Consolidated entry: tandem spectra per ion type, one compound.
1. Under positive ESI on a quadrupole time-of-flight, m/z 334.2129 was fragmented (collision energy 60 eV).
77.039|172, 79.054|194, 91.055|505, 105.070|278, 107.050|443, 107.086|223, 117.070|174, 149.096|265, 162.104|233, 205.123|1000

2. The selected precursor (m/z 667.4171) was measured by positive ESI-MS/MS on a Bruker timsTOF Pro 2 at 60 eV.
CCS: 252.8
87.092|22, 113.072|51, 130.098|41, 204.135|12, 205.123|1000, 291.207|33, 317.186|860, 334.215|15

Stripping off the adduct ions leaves 333.2056 from 334.2129 as [M+H]+, 333.2049 from 667.4171 as [2M+H]+.
Candidate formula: C18H27N3O3
Note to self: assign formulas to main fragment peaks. from the [M+H]+ precursor, 205.123 C13H17O2+, 117.070 C9H9+, 107.086 C8H11+, 105.070 C8H9+, 91.055 C7H7+
SMILES: CC(C)c1cc(C(C)C)cc(C(=O)NC2CCN(C(N)=O)C2)c1O
